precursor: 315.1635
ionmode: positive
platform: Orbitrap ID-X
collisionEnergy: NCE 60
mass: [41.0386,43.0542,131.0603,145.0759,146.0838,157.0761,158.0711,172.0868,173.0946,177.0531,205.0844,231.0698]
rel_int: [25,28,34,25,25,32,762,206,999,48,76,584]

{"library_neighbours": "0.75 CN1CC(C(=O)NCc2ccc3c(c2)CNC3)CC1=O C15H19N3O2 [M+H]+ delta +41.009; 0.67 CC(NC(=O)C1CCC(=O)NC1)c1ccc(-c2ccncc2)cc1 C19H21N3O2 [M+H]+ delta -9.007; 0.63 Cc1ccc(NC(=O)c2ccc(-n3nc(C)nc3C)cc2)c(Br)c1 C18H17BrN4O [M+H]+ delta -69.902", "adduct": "[M+H]+", "neutral_mass": "314.1565", "formula": "C17H22N4S", "smiles": "CCCCCCSc1nnc2c(n1)[nH]c1ccc(CC)cc12"}
